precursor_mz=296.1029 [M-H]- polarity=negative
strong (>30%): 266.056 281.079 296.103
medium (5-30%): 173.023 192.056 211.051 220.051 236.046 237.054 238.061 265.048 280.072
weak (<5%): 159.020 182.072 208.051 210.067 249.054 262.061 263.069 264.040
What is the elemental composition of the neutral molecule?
C16H15N3O3
Report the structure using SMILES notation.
COc1cc2ncnc(Nc3ccc(O)cc3)c2cc1OC
Known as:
JANEX-1
Instrument:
Orbitrap ID-X, MSn scans merged into one pseudo-MS2
CE:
stepped or merged NCE 20/30/40/60
